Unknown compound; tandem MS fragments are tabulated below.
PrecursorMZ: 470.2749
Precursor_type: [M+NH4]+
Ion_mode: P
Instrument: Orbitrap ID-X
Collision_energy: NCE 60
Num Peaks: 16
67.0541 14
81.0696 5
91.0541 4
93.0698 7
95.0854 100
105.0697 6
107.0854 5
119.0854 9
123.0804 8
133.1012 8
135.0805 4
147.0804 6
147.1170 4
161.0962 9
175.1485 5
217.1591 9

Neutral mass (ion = [M+NH4]+): 470.2749 - 18.0338 = 452.2411 Da.
Entry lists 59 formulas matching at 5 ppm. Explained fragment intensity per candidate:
C24H36O8 +0.1 ppm, 100%
C25H40O3S2 -1.8 ppm, 100%
C25H32N4O4 -2.8 ppm, 100%
Result: C24H36O8 (+0.1 ppm, RDBE 7). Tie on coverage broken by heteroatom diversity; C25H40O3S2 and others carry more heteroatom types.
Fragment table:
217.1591 C15H21O+, loss of C9H19NO7
161.0962 C11H13O+, loss of C13H27NO7
147.0804 C10H11O+, loss of C14H29NO7
133.1012 C10H13+, loss of C14H27NO8
123.0804 C8H11O+, loss of C16H29NO7
119.0854 C9H11+, loss of C15H29NO8
95.0854 C7H11+, loss of C17H29NO8
93.0698 C7H9+, loss of C17H31NO8
67.0541 C5H7+, loss of C19H33NO8
Which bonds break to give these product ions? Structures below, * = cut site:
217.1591 *C1CCC2(C)CC(=O)C(=C(C)C)CC2C1(*)C
161.0962 *CC1(C)CC(=O)C(=C(C)C)CC1*
147.0804 *C1CC(=C(C)C)C(=O)CC1(*)C
67.0541 *CC(*)=C(C)C
Answer: C24H36O8, CC(=O)OC(C)C(C)(O)C(=O)OC1CCC2(C)CC(=O)C(=C(C)C)CC2C1(C)OC(C)=O
Origin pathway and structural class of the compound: Terpenoids > Sesquiterpenoids
From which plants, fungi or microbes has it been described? Laggera tomentosa, Laggera alata
